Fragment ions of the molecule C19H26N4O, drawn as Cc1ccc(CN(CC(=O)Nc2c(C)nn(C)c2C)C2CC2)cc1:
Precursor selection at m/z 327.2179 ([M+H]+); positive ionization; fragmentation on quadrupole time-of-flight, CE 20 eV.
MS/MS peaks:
83.061 Th, 25 | 105.070 Th, 1000 | 126.103 Th, 23 | 145.101 Th, 31 | 174.128 Th, 52 | 221.140 Th, 35 | 223.156 Th, 131 | 243.150 Th, 94 | 325.202 Th, 64 | 327.218 Th, 334
